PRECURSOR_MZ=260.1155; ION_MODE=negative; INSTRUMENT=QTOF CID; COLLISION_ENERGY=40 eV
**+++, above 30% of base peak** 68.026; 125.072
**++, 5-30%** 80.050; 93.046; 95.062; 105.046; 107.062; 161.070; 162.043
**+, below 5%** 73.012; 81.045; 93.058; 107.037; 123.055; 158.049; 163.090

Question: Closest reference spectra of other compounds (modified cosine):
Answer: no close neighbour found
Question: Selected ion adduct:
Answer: [M-H]-
Question: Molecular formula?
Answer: C12H15N5O2
Question: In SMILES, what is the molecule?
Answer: Cc1cc[nH]c1C(=O)NC1COCC1n1ccnn1
Question: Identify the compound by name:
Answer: 3-methyl-N-[(3R,4S)-4-(1H-1,2,3-triazol-1-yl)oxolan-3-yl]-1H-pyrrole-2-carboxamide
